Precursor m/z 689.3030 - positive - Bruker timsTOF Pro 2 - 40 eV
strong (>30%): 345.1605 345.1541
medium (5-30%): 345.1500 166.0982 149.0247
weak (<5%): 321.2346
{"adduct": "[2M+H]+", "formula": "C17H20N4O4", "fragments": "166.0982 C8H12N3O+, 149.0247 C8H5O3+", "rdbe": "10", "smiles": "Cc1n[nH]c(C2CCOC2CN(C)C(=O)c2ccc3c(c2)OCO3)n1", "name": "N-methyl-N-{[(2S,3S)-3-(3-methyl-1H-1,2,4-triazol-5-yl)oxolan-2-yl]methyl}-1,3-dioxaindane-5-carboxamide"}
